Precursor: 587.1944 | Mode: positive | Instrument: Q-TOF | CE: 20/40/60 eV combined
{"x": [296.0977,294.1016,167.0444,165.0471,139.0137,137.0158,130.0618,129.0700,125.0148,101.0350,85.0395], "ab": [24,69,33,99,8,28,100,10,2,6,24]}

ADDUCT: [2M+H]+
FORMULA: C14H16ClN3O2
RDBE: 8
GROUPS: amide; urea; benzene ring; aryl chloride
SMILES: O=C1NCC(C(=O)NC2(c3ccc(Cl)cc3)CCC2)N1
